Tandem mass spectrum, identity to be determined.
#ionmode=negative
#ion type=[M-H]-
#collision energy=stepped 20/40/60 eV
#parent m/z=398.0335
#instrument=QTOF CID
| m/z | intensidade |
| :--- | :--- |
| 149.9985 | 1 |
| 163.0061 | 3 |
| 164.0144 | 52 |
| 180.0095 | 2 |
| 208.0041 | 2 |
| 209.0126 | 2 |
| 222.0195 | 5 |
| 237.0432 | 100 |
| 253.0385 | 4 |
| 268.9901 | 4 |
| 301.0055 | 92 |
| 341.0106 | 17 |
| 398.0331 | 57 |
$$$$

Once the [M-H]- adduct is accounted for, M = 398.0335 + 1.0073 = 399.0408 Da.
Accurate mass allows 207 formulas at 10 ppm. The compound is C14H14ClN5O5S (+0.9 ppm, 10 rings plus double bonds).
Formulas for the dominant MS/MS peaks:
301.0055 C11H10ClN2O4S-, loss of C3H3N3O
237.0432 C11H10ClN2O2-, loss of C3H3N3O3S
Give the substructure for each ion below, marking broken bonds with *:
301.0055 *S(=O)(=O)c1cnc2c(Cl)c(C(=O)OCC)n(C)c2c1
237.0432 *c1cnc2c(Cl)c(C(=O)OCC)n(C)c2c1
Taken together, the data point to CCOC(=O)c1c(Cl)c2ncc(S(=O)(=O)Nc3noc(C)n3)cc2n1C (C14H14ClN5O5S).
